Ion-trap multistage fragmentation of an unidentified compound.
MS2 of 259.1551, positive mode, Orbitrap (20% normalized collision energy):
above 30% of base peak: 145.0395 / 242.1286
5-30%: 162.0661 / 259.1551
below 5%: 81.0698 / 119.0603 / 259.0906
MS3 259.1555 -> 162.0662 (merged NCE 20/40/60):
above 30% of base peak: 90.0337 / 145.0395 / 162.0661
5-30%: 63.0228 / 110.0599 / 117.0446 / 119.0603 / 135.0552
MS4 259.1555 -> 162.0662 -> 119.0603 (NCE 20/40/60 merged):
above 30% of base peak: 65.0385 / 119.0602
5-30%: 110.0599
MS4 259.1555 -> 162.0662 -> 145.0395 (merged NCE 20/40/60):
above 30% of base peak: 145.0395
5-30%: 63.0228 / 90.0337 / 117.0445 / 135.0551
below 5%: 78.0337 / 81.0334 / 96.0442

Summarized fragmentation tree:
C14H19N4O+ -(C6H11N)-> C8H8N3O+ -(CHNO)-> C7H7N2+
C14H19N4O+ -(C6H11N)-> C8H8N3O+ -(H3N)-> C8H5N2O+
Adduct	[M+H]+
Formula	C14H18N4O
Smiles	NC1CCC(NC(=O)c2cnn3ccccc23)CC1
